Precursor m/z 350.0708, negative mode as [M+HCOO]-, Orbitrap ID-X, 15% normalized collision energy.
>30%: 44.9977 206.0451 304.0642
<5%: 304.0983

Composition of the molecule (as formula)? C15H15NO4S
What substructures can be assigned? amide, alcohol, benzene ring, thiophene
Structure, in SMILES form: Cc1ccsc1C(O)CNC(=O)c1ccc2c(c1)OCO2
